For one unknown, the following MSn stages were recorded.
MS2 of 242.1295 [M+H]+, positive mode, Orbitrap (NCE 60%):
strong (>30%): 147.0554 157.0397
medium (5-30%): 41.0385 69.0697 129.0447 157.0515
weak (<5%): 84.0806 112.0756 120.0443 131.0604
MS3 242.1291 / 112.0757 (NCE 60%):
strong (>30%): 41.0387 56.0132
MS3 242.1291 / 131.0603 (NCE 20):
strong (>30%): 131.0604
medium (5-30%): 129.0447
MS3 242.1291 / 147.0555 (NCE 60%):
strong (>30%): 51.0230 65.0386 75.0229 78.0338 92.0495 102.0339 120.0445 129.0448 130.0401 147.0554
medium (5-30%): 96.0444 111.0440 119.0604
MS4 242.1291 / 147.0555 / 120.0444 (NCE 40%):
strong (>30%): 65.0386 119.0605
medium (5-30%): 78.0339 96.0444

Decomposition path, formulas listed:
C14H16N3O+, minus C8H6N2 gives C6H10NO+
C14H16N3O+, minus C6H9NO gives C8H7N2+
Formula	C14H15N3O
Class	N-acylpiperidines
Name	Ampalex
Smiles	C1CCCN(C(=O)c2ccc3nccnc3c2)C1
